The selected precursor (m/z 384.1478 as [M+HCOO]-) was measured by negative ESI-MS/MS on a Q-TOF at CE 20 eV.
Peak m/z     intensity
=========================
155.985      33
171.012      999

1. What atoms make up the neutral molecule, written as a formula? C17H25NO4S
2. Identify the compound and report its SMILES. CS(=O)(=O)c1ccc(OCCCC(=O)NC2CCCCC2)cc1
